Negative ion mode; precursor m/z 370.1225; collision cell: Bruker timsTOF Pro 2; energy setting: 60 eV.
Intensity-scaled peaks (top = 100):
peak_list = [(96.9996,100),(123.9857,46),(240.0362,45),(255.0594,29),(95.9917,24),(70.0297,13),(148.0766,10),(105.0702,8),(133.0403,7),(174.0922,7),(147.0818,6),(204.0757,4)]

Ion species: [M-H]-
Molecule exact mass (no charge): 371.1304
Annotated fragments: 255.0594 C14H11N2OS-, 240.0362 C13H8N2OS-, 123.9857 C5H2NOS-, 96.9996 C4H3NS-, 95.9917 C4H2NS-
Ion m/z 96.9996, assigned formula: C4H3NS-
How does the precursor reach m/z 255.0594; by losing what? C5H9NO2
Best-fit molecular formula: C19H21N3O3S
Structure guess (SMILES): CCc1ccc(C(=O)Nc2sccc2C(=O)N2CCNC(=O)CC2)cc1
Identified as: 4-ethyl-N-[3-(5-oxo-1,4-diazepane-1-carbonyl)thiophen-2-yl]benzamide
